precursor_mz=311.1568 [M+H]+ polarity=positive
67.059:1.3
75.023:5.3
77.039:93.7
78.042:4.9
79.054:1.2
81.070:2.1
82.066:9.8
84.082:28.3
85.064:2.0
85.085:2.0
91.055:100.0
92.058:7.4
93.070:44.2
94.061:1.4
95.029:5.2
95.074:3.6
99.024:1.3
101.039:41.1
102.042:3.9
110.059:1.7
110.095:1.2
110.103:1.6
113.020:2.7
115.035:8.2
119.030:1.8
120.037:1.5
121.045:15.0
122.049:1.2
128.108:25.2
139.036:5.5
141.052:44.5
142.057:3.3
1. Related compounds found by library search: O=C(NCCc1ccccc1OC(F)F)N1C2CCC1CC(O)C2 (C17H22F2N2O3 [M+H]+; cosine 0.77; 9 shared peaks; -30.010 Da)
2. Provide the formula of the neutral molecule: C16H20F2N2O2
3. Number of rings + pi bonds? 7
4. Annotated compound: N-[2-(3,4-difluorophenyl)ethyl]-3-hydroxy-8-azabicyclo[3.2.1]octane-8-carboxamide
5. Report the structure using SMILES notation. O=C(NCCc1ccc(F)c(F)c1)N1C2CCC1CC(O)C2
6. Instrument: Bruker timsTOF Pro 2
7. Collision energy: 60 eV
8. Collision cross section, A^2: 168.1
